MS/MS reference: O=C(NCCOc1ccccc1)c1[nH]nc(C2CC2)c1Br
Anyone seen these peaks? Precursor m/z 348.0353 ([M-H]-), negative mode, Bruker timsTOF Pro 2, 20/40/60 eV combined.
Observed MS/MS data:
78.9194; 20 Br-,
93.0353; 100 C6H5O-,
184.9723; 28 C6H6BrN2-,
209.9669; 11 C7H5BrN3-,
223.9823; 8 C8H7BrN3-,
253.9933; 67 C9H9BrN3O-,
348.0362; 7 C15H15BrN3O2-
